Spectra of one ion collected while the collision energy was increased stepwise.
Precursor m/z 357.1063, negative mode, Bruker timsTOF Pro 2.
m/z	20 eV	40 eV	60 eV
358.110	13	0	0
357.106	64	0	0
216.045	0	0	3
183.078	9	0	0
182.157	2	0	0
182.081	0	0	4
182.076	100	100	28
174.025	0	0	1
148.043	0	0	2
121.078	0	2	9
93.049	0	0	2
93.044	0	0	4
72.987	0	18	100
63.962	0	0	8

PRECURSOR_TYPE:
[M-H]-
Which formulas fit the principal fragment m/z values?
182.076 C8H12N3S-
Molecular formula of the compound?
C14H22N4O3S2
Which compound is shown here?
3-(5-cyclohexyl-1,3,4-thiadiazol-2-yl)-1-(1,1-dioxo-1lambda6-thian-4-yl)urea
Elucidated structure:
O=C(Nc1nnc(C2CCCCC2)s1)NC1CCS(=O)(=O)CC1
